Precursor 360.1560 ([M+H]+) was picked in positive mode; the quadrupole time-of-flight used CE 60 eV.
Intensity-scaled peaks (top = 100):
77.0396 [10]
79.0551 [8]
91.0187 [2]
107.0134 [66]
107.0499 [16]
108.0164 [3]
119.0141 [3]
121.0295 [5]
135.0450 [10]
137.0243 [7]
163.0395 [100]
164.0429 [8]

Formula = C18H21N3O5
Name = 1-(2,3-dihydro-1,4-benzodioxine-5-carbonyl)-3-[(3-methyl-1,2,4-oxadiazol-5-yl)methyl]piperidin-3-ol
Smiles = C1COc2c(cccc2C(=O)N2CCCC(O)(Cc3nc(C)no3)C2)O1
